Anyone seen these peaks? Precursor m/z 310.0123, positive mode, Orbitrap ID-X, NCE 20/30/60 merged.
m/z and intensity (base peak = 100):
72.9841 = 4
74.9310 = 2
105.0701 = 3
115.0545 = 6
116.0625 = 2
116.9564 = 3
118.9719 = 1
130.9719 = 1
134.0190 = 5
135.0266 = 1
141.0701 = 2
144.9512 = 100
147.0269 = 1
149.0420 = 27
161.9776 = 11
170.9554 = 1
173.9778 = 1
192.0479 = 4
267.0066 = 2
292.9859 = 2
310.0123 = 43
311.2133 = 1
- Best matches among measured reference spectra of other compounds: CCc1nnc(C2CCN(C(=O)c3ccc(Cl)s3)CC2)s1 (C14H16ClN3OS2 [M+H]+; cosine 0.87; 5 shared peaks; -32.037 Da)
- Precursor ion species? [M+H-H2O]+
- What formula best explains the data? C14H14ClNO2S2
- Deduce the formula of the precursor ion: C14H13ClNOS2+
- Proposed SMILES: O=C(NCC1(O)CCCc2sccc21)c1ccc(Cl)s1
